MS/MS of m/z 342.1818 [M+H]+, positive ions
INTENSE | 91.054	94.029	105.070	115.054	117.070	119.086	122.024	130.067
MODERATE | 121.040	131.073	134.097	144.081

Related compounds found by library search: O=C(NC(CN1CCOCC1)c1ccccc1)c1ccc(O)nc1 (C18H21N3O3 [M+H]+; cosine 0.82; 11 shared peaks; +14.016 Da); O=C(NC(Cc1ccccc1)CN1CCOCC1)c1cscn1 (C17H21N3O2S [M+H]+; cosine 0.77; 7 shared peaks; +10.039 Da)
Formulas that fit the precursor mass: C13H29Cl2N5O (-1.2 ppm), C19H23N3O3 (+1.7 ppm), C9H21F2N9O3 (+2.9 ppm), C17H28NO4P (-3.1 ppm), C15H27F3NO2P (+4.0 ppm); 40 CHNOPSFCl formulas within 10 ppm
Neutral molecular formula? C19H23N3O3
Deduce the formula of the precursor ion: C19H24N3O3+
What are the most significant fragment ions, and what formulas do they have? 130.067 C9H8N+; 122.024 C6H4NO2+; 119.086 C9H11+; 117.070 C9H9+; 115.054 C9H7+; 105.070 C8H9+; 94.029 C5H4NO+; 91.054 C7H7+
Which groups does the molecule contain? amide, tertiary amine, benzene ring, pyridine, morpholine
What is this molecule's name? 2-hydroxy-N-[1-(4-methylphenyl)-2-(morpholin-4-yl)ethyl]pyridine-3-carboxamide
Structural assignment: Cc1ccc(C(CN2CCOCC2)NC(=O)c2cccnc2O)cc1
Instrument: Bruker timsTOF Pro 2
CE: 60 eV
CCS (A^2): 183.9
